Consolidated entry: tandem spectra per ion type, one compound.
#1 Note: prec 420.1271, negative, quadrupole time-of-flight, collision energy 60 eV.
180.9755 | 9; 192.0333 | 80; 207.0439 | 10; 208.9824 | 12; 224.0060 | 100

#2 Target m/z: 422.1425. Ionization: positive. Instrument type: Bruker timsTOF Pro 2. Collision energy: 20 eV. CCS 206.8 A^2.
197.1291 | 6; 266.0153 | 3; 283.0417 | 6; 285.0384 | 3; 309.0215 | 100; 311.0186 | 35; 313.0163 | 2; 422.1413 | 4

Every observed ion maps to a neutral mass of 421.1344 from 420.1271 as [M-H]-; 421.1352 from 422.1425 as [M+H]+.
1. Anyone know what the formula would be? C19H24ClN5O2S
2. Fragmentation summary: from the [M-H]- precursor, 224.0060 C9H7ClN3S-, 192.0333 C9H7ClN3-
3. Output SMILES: CC1CCCCC1NC(=O)NC(=O)CSc1nnc(-c2ccccc2Cl)n1C
4. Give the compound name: 3-(2-{[5-(2-chlorophenyl)-4-methyl-4H-1,2,4-triazol-3-yl]sulfanyl}acetyl)-1-(2-methylcyclohexyl)urea
